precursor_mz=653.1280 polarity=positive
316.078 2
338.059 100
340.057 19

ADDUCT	[2M+Na]+
FORMULA	C14H18ClNO3S
PRECURSOR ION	C28H36Cl2N2NaO6S2+
RDBE	6
INSTRUMENT	Bruker timsTOF Pro 2
COLLISION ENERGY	40 eV
CCS	232.6
